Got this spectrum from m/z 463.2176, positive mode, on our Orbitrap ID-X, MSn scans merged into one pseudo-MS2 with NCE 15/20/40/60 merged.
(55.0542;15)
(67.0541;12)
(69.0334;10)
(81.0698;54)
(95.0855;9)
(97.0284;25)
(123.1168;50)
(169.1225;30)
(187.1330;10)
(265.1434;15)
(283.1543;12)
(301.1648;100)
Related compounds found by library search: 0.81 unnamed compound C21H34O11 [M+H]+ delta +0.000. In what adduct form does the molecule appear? [M+H]+. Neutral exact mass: 462.2101. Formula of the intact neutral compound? C21H34O11.
